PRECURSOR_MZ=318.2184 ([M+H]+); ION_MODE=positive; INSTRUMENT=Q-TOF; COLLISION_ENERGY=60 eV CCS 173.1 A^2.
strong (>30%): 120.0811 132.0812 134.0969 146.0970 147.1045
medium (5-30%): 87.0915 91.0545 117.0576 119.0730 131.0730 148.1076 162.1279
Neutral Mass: 317.2103
Precursor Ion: C18H28N3O2+
Fragments: 147.1045 C10H13N+; 146.0970 C10H12N+; 134.0969 C9H12N+; 132.0812 C9H10N+; 120.0811 C8H10N+
Diagnostic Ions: 91.0545 = benzyl/tropylium
Formula: C18H27N3O2
Rdbe: 7
Groups: amide, aniline nitrogen, benzene ring, piperazine
Smiles: CC(=O)N1CCN(C(=O)CNc2c(C)cccc2C(C)C)CC1
